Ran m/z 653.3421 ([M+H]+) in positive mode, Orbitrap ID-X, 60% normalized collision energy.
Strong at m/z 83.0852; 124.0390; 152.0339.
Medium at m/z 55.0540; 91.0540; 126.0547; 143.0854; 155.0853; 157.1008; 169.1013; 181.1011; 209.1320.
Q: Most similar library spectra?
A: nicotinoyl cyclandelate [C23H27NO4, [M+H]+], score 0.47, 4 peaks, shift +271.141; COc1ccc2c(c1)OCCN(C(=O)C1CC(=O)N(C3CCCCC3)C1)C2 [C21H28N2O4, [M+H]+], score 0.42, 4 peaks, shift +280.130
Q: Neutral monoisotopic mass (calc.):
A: 652.3360
Q: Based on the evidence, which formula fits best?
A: C36H48N2O9
Q: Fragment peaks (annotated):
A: 126.0547 C6H8NO2+, 124.0390 C6H6NO2+, 91.0540 C7H7+, 83.0852 C6H11+, 55.0540 C4H7+
Q: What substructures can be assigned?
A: ester, amide, lactam, ketone, alcohol, methoxy
Q: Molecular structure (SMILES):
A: COC1C=CC=CC=CCC(OC(=O)C(C)NC(=O)C2CCCCC2)C(C)C(O)C(C)=CCCC2=C(O)C(=O)C=C(NC(=O)C1)C2=O
Q: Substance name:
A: Hydroxymycotrienin A
